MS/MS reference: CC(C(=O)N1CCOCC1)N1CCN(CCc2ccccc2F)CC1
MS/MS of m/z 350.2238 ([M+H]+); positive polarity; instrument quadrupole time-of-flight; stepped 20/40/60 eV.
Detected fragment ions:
strong (>30%): 84.0808 123.0608 235.1612 350.2241
medium (5-30%): 97.0762 103.0544 111.0920 112.0997 178.1033
weak (<5%): 77.0387 126.1151 206.1223
CCS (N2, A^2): 182.0
